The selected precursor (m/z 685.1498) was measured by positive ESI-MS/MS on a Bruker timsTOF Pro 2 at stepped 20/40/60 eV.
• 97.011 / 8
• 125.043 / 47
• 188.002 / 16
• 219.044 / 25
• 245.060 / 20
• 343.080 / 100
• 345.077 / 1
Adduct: [2M+H]+
Formula: C14H18N2O4S2
Fragments: 188.002 C6H6NO4S+; 125.043 C7H9S+; 97.011 C5H5S+
Groups: amide, sulfonamide, furan, thiophene
Smiles: CNS(=O)(=O)c1cc(C(=O)N(C)C(C)Cc2cccs2)co1
